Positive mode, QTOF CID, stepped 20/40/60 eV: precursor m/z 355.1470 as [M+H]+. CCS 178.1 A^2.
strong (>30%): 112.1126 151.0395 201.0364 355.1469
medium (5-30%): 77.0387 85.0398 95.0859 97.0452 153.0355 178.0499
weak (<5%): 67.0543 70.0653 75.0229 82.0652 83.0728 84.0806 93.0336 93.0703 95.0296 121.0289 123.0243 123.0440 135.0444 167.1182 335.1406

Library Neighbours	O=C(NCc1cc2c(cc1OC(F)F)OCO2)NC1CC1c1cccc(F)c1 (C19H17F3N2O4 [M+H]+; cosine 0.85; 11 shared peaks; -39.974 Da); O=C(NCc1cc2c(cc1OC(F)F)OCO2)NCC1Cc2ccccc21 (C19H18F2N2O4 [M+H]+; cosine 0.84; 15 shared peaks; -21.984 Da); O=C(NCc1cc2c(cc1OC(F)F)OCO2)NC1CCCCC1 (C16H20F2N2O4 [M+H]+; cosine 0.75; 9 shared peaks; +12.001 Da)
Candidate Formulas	C17H20F2N2O4 (+1.7 ppm), C15H22F4N2OS (+2.3 ppm), C13H22N8S2 (-3.3 ppm), C14H24F2N2O4S (-7.8 ppm), C15H28ClFN2S2 (+8.7 ppm); 79 CHNOPSFCl formulas within 10 ppm
Formula	C17H20F2N2O4
Fragments	201.0364 C9H7F2O3+; 178.0499 C9H8NO3+; 112.1126 C7H14N+; 95.0859 C7H11+; 77.0387 C6H5+
Smiles	O=C(NCc1cc2c(cc1OC(F)F)OCO2)NCC1(C2CC2)CC1
